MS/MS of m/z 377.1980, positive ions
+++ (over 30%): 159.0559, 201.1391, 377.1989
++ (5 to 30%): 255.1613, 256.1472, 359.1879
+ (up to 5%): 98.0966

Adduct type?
[M+H]+
Formula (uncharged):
C22H24N4O2
Fragmentation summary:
256.1472 C15H18N3O+; 201.1391 C13H17N2+; 159.0559 C9H7N2O+
Resolved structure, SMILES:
Cn1cnc2cc(C(=O)N3CCCCC3CNC(=O)c3ccccc3)ccc21
MS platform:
Bruker timsTOF Pro 2
Energy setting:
20 eV
Collision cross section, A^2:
194.7
